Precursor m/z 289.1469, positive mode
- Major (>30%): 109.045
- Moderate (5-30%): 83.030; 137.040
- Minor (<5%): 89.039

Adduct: [M+H]+
Formula: C15H17FN4O
Precursor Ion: C15H18FN4O+
Fragments: 137.040 C8H6FO+; 109.045 C7H6F+
Smiles: Cc1cc(F)ccc1C(=O)NCc1nnc(C)n1C1CC1
Name: N-[(4-cyclopropyl-5-methyl-4H-1,2,4-triazol-3-yl)methyl]-4-fluoro-2-methylbenzamide
Instrument: Bruker timsTOF Pro 2
Collision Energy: 60 eV
